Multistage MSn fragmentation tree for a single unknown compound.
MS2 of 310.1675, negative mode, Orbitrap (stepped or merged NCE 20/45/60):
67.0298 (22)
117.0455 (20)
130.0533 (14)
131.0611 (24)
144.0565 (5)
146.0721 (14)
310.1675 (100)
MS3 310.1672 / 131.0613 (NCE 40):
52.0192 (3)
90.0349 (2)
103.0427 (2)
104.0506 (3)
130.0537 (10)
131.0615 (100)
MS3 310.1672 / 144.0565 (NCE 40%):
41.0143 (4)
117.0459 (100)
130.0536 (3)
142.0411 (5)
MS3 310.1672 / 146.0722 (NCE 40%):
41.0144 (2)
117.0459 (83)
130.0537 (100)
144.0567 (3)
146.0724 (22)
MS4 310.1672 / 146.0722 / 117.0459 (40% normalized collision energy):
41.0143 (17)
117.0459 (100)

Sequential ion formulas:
C17H20N5O-, minus C9H13N3O gives C8H7N2-
C17H20N5O-, minus C9H14N2O gives C8H6N3-
C17H20N5O-, minus C9H12N2O gives C8H8N3-, minus CH3N gives C7H5N2-
1. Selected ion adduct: [M-H]-
2. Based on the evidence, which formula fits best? C17H21N5O
3. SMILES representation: OC1CC(Cn2cccn2)CC1NCc1cccc2cn[nH]c12
4. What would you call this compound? rac-(1R,2R)-2-{[(1H-indazol-7-yl)methyl]amino}-4-[(1H-pyrazol-1-yl)methyl]cyclopentan-1-ol
